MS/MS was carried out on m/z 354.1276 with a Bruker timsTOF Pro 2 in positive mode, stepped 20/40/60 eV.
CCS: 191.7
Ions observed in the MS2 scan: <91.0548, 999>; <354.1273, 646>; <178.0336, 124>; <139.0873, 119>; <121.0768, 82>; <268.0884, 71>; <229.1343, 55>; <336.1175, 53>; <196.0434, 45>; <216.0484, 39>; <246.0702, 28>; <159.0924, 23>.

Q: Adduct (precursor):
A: [M+H]+
Q: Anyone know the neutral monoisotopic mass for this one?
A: 353.1198
Q: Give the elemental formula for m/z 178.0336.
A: C9H8NOS+
Q: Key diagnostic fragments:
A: 91.0548 = benzyl/tropylium
Q: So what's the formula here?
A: C19H19N3O2S
Q: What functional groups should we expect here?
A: amide; benzene ring; thiophene; pyrazole
Q: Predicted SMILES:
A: O=C(Nc1ccsc1)C1CCOC1c1cnn(Cc2ccccc2)c1
